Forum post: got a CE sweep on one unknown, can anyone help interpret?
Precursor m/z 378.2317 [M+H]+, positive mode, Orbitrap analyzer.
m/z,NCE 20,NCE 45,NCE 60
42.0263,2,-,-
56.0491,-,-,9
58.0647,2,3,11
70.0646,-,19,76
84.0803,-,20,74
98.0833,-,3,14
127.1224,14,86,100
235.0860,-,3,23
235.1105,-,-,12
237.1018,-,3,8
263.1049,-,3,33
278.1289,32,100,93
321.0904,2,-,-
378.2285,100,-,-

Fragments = 127.1224 C7H15N2+, 98.0833 C5H10N2+, 84.0803 C5H10N+, 70.0646 C4H8N+, 58.0647 C3H8N+
Formula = C19H31N5OS
Smiles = N1(C(C)C)CCN(CC#CCOC2CCN(c3nnc(C)s3)CC2)CC1
